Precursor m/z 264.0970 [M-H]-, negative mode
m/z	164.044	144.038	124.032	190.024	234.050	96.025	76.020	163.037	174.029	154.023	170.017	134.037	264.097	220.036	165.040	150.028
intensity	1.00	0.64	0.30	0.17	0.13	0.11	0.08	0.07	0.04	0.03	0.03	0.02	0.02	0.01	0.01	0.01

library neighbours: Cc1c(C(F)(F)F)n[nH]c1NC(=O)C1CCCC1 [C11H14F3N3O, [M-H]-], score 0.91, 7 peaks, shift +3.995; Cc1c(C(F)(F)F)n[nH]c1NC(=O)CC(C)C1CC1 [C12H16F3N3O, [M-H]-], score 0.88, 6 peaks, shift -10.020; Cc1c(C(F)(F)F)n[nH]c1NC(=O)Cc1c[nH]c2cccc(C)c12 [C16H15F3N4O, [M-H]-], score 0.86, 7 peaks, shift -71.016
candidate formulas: C10H14F3N3O2 (+1.8 ppm), C13H16FN3S (-2.3 ppm), C7H15F4N3O3 (-2.6 ppm), C10H17F2N3OS (-6.7 ppm); 14 CHNOPSFCl formulas within 10 ppm
formula: C10H14F3N3O2
fragments: 234.050 C8H7F3N3O2-; 190.024 C6H3F3N3O-; 174.029 C6H3F3N3-; 170.017 C6H2F2N3O-; 164.044 C5H5F3N3-; 144.038 C5H4F2N3-
smiles: CCC(OC)C(=O)Nc1[nH]nc(C(F)(F)F)c1C
instrument: Bruker timsTOF Pro 2
collision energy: 40 eV
ccs: 154.3
